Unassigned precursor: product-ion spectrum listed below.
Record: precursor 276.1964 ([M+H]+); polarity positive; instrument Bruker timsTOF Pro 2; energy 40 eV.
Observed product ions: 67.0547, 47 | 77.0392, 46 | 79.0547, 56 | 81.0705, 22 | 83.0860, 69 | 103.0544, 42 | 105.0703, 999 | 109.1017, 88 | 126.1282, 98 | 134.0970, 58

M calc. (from [M+H]+): 276.1964 - 1.0073 = 275.1891 Da
Only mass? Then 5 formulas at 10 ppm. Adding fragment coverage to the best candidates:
C10H25N7S -0.3 ppm, 25%
C17H25NO2 +2.2 ppm, 100%
C12H26ClN5 +5.3 ppm, 21%
C10H22FN7O +7.8 ppm, 25%
The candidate C17H25NO2 wins on explained fragment intensity; error +2.2 ppm, RDBE 6.
Product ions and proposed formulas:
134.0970 C9H12N+, loss of C8H14O2
126.1282 C8H16N+, loss of C9H10O2
109.1017 C8H13+, loss of C9H13NO2
105.0703 C8H9+, loss of C9H17NO2
83.0860 C6H11+, loss of C11H15NO2
79.0547 C6H7+, loss of C11H19NO2
67.0547 C5H7+, loss of C12H19NO2
Pretty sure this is Cc1cccc(CC(=O)NCC(O)C2CCCCC2)c1 - formula checks out as C17H25NO2.
Chiral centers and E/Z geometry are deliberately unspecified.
